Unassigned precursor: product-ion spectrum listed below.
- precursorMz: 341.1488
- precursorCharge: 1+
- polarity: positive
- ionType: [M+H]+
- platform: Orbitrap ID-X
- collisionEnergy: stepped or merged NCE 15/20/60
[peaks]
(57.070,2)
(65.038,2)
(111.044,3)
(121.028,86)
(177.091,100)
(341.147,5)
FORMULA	C19H20N2O4
SMILES	CCCCOc1ccc(C(=O)NCc2cc(-c3ccco3)on2)cc1
